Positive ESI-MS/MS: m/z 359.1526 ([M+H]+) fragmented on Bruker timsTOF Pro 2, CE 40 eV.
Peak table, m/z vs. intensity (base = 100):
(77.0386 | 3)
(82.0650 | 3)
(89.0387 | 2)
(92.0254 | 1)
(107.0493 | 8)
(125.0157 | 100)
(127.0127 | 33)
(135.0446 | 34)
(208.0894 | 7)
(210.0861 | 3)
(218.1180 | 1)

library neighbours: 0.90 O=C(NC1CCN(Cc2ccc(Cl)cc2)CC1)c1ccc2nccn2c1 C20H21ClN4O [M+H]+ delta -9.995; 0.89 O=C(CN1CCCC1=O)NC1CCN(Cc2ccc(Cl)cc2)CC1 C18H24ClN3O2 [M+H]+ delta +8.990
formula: C20H23ClN2O2
fragments: 208.0894 C12H15ClN+; 135.0446 C8H7O2+; 125.0157 C7H6Cl+; 107.0493 C7H7O+
smiles: COc1cccc(C(=O)NC2CCN(Cc3ccc(Cl)cc3)CC2)c1
